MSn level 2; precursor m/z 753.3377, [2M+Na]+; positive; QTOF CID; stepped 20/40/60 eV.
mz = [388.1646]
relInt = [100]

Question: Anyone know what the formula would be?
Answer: C21H23N3O3
